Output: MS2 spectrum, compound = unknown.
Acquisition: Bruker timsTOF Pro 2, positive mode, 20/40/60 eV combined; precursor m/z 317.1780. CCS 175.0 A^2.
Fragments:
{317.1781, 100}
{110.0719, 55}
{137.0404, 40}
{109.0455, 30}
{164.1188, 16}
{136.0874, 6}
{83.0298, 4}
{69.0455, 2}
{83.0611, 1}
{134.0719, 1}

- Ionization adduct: [M+H]+
- Which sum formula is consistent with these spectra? C17H21FN4O
- Structure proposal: Cc1c(F)cccc1C(=O)NC1CCN(c2nccn2C)CC1
